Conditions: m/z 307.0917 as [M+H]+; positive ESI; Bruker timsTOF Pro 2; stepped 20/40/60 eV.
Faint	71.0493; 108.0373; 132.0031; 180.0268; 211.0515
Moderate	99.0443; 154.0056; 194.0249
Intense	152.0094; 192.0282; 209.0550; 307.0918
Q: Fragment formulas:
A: 209.0550 C10H10FN2S+; 192.0282 C10H7FNS+; 99.0443 C5H7O2+
Q: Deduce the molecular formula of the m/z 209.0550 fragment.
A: C10H10FN2S+
Q: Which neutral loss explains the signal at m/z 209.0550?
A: C5H6O2
Q: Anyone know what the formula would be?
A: C15H15FN2O2S
Q: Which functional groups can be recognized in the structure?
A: amide; benzene ring; thiazole; aryl fluoride
Q: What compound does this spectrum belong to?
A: N-{[4-(2-fluorophenyl)-1,3-thiazol-2-yl]methyl}oxolane-3-carboxamide
Q: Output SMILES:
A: O=C(NCc1nc(-c2ccccc2F)cs1)C1CCOC1
